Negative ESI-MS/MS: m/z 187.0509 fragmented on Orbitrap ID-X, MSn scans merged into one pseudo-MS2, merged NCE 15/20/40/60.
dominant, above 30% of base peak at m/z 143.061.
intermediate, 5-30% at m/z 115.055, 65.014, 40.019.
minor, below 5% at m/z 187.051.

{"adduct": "[M-H]-", "candidate_formulas": "C7H12ClF3 (+1.1 ppm), C10H8N2O2 (-2.1 ppm), C5H9ClN6 (+2.4 ppm), C5H8F4N2O (+4.8 ppm)", "formula": "C10H8N2O2", "smiles": "O=C(O)c1cc(-c2ccccc2)n[nH]1"}
